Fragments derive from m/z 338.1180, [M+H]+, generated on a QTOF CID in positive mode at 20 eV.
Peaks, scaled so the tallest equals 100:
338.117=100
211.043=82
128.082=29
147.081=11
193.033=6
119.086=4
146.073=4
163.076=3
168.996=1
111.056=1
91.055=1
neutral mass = 337.1096
precursor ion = C15H20N3O4S+
fragments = 211.043 C10H11O3S+; 147.081 C10H11O+; 128.082 C5H10N3O+
formula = C15H19N3O4S
rdbe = 8
groups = aniline nitrogen; sulfonamide; benzene ring
smiles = CCCc1nnc(NS(=O)(=O)c2cccc3c2OC(C)(C)C3)o1
